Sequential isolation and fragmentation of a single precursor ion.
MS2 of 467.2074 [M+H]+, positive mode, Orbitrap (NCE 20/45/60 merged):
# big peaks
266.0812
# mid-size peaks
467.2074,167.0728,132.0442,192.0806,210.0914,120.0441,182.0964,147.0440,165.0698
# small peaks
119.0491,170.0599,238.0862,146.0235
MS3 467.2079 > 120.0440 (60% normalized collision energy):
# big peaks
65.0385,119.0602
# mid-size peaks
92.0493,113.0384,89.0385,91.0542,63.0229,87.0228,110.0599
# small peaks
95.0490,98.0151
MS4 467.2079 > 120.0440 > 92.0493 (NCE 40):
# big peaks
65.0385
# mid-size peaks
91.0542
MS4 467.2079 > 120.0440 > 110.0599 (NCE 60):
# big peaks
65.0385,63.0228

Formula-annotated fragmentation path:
C28H27N4O3+ -(C21H21N3O2)-> C7H6NO+ -(CO)-> C6H6N+
{"formula": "C28H26N4O3", "smiles": "O=C(Nc1cccc(C(=O)N2CCC(c3c[nH]c4ncccc34)CC2)c1)C1Cc2ccccc2O1"}
